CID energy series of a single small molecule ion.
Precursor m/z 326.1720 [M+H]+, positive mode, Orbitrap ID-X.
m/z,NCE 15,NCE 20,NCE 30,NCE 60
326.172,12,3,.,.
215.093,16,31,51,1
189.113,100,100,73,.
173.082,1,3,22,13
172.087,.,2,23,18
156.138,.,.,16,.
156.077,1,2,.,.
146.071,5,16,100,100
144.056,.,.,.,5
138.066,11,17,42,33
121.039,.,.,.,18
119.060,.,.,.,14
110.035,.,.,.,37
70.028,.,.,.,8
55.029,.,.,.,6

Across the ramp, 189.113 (C10H13N4+) is the base peak at the low end and 146.071 (C8H8N3+) at the high end.
Question: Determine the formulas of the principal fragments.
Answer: 215.093 C11H11N4O+; 189.113 C10H13N4+; 173.082 C9H9N4+; 172.087 C10H10N3+; 146.071 C8H8N3+; 138.066 C6H8N3O+; 121.039 C6H5N2O+; 119.060 C7H7N2+
Question: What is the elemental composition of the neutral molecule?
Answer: C16H19N7O
Question: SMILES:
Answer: CCn1cc(NC(=O)N2CCN(c3ccc(C#N)cn3)CC2)cn1
